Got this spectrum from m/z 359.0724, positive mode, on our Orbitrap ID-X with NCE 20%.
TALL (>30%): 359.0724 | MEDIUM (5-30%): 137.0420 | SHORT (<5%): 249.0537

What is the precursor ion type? [M+H]+. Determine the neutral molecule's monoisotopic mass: 358.0655. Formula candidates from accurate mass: C15H8F6N4 (-0.5 ppm), C17H15ClN4OS (-1.1 ppm), C11H14ClF3N4O4 (-1.2 ppm), C9H18F3O9P (+3.0 ppm); 72 CHNOPSFCl formulas within 5 ppm. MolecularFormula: C17H15ClN4OS. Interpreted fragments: 249.0537 C11H10ClN4O+; 137.0420 C8H9S+. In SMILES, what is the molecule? O=C(NCCSc1ccccc1)c1cc(-n2cnnc2)ccc1Cl.
